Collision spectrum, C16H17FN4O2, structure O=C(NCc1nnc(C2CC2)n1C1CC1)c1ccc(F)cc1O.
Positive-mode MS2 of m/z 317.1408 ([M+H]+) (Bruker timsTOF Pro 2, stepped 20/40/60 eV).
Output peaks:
83.030;4, 93.045;2, 94.066;3, 110.072;4, 111.025;3, 122.072;5, 134.072;3, 139.020;26, 150.103;10, 162.103;48, 179.130;100, 317.141;73
CCS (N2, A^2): 176.3
